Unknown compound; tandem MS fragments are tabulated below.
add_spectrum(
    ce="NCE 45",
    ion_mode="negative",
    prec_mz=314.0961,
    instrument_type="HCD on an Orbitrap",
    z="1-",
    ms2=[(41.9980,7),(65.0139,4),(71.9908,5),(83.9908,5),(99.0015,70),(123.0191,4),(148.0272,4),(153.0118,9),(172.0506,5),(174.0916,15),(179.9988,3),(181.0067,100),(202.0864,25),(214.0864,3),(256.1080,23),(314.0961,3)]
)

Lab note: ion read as [M-H]-, so M = 314.0961 + 1.0073 = 315.1034 Da.
Accurate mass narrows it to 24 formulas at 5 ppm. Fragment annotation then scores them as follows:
C14H19FNO4P -0.6 ppm, 82%
C15H19ClFNO3 -1.2 ppm, 81%
C16H17N3O2S -2.4 ppm, 100%
Alternative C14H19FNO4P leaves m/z 83.9908 unexplained; C16H17N3O2S annotates it as C3H2NS-.
Given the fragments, C16H17N3O2S is the most plausible formula (-2.4 ppm; RDBE 10).
Fragments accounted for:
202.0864 C12H12NO2-, loss of C4H4N2S
181.0067 C7H5N2O2S-, loss of C9H11N
174.0916 C11H12NO-, loss of C5H4N2OS
153.0118 C6H5N2OS-, loss of C10H11NO
99.0015 C3H3N2S-, loss of C13H13NO2
83.9908 C3H2NS-, loss of C13H14N2O2
41.9980 CNO-, loss of C15H16N2OS; cyanate
Bond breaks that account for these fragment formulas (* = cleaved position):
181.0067 *C(=O)CC(*)C(=O)Nc1nccs1
99.0015 *Nc1nccs1
83.9908 *c1nccs1
The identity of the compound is Cc1ccc(N2CC(C(=O)Nc3nccs3)CC2=O)c(C)c1, formula C16H17N3O2S.
